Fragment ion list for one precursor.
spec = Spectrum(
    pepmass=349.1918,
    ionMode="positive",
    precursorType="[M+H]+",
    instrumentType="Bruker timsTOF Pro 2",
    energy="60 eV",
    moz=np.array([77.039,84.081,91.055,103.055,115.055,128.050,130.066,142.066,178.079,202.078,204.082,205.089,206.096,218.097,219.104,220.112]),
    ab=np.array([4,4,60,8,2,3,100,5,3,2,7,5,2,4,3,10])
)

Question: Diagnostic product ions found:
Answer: 130.066 = indolylmethyl (quinolinium); 91.055 = benzyl/tropylium; 84.081 = tetrahydropyridinium (piperidine type); 77.039 = phenyl
Question: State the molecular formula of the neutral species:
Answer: C22H24N2O2
Question: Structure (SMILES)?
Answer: O=C(Cc1c[nH]c2ccccc12)N1CCC(OCc2ccccc2)CC1
